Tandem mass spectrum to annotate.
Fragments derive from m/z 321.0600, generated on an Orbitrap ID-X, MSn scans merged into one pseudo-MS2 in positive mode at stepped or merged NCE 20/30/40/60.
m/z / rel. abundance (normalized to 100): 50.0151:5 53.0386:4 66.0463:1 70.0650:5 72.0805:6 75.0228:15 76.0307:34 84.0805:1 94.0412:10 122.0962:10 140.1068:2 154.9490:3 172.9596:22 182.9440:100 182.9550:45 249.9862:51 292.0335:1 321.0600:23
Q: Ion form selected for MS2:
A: [M+H]+
Q: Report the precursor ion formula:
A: C15H18BrN2O+
Q: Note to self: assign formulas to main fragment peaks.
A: 249.9862 C11H9BrNO+, 182.9440 C7H4BrO+, 122.0962 C8H12N+, 76.0307 C6H4+, 75.0228 C6H3+
Q: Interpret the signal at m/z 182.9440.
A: C7H4BrO+
Q: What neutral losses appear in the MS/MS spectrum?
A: C4H9N (pyrrolidine) to 249.9862
Q: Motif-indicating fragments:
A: 70.0650 = pyrrolinium (proline/pyrrolidine immonium)
Q: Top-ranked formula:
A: C15H17BrN2O
Q: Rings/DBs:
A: 8
Q: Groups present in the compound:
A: amide, tertiary amine, benzene ring, pyrrolidine, aryl bromide, alkyne
Q: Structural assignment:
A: c1cc(C(=O)NCC#CCN2CCCC2)ccc1Br
